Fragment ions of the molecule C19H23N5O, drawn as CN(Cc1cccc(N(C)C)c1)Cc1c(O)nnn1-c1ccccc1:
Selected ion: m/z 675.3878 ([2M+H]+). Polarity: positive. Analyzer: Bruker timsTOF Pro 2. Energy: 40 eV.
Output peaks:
peaks = [
    (165.140, 100, "C10H17N2+"),
    (174.067, 30, "C9H8N3O+"),
    (338.198, 20, "C19H24N5O+"),
    (134.097, 19, "C9H12N+")
]
Ion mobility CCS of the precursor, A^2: 252.6
